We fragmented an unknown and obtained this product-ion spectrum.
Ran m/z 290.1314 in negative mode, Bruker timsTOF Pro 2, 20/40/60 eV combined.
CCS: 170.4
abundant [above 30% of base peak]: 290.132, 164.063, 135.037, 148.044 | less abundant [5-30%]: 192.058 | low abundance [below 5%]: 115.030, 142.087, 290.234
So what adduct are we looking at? [M-H]-
What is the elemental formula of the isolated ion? C15H17FN3O2-
State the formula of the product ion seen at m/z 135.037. C7H4FN2-
Formula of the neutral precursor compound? C15H18FN3O2
Double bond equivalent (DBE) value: 8
Assigned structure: CC(O)(C(=O)NCc1nc2cc(F)ccc2[nH]1)C1CCC1
